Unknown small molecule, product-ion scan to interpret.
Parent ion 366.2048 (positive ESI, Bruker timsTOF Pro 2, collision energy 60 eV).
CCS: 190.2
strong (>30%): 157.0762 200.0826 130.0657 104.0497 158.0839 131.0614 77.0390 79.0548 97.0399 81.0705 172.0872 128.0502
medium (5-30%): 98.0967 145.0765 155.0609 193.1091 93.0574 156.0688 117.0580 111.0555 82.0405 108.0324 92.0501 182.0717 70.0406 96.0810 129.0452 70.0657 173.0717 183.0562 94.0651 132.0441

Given [M+H]+, one obtains M = 366.2048 - 1.0073 = 365.1975 Da.
39 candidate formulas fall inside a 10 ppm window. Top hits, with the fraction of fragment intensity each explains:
C16H24FN7O2 -0.1 ppm, 98%
C17H28N5O2P -1.5 ppm, 98%
C19H23N7O +3.1 ppm, 100%
C16H27N7OS -6.2 ppm, 98%
Note: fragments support C19H23N7O best. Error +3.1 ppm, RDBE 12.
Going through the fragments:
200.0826 C11H10N3O+, loss of C8H14N4
158.0839 C10H10N2+, loss of C9H14N5O
157.0762 C10H9N2+, loss of C9H15N5O
131.0614 C8H7N2+, loss of C11H17N5O
104.0497 C7H6N+, loss of C12H18N6O
97.0399 C4H5N2O+, loss of C15H19N5
81.0705 C6H9+, loss of C13H15N7O
79.0548 C6H7+, loss of C13H17N7O
77.0390 C6H5+, loss of C13H19N7O; phenyl
The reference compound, C(C1CCCN(C(=O)Nc2cn(-c3ccccc3)nc2C)C1)n1ccnn1, has the formula C19H23N7O.
